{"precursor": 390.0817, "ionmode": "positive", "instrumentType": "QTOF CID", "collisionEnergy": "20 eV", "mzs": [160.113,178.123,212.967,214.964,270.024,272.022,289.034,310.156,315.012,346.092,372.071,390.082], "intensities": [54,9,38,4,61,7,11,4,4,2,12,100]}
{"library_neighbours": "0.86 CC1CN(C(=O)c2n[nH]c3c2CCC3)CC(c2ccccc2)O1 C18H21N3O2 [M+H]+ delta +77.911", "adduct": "[M+H]+", "formula": "C18H20BrN3O2", "fragments": "372.071 C18H19BrN3O+; 270.024 C10H13BrN3O+; 212.967 C7H6BrN2O+; 178.123 C11H16NO+; 160.113 C11H14N+", "groups": "amide; benzene ring; morpholine; pyrazole; aryl bromide", "smiles": "CC1CN(C(=O)c2[nH]nc(C3CC3)c2Br)CC(c2ccccc2)O1"}
